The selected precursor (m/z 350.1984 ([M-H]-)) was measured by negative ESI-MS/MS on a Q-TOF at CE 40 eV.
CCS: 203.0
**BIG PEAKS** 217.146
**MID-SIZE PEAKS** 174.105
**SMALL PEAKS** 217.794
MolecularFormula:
C20H25N5O
Which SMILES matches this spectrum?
Cc1cnccc1CC(=O)N1CC(c2nc(C3CC3)n[nH]2)C(C2CC2)C1
